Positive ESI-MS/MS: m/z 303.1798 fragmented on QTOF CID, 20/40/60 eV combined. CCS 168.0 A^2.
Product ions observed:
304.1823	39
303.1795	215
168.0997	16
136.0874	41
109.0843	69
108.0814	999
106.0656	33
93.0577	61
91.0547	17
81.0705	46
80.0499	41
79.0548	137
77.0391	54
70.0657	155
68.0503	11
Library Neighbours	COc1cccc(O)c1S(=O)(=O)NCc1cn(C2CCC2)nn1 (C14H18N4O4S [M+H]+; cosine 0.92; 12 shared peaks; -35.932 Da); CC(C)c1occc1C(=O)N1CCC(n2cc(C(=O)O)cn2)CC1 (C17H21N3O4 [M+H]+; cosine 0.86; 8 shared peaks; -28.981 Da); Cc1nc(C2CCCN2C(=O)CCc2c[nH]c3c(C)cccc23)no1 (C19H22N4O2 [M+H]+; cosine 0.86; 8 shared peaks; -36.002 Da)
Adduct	[M+H]+
Formula	C14H21F3N4
Fragments	136.0874 C7H10N3+; 108.0814 C7H10N+; 81.0705 C6H9+; 79.0548 C6H7+; 77.0391 C6H5+; 70.0657 C4H8N+
Rdbe	5
Smiles	FC(F)(F)C1CCCCCN1Cc1cn(C2CCC2)nn1
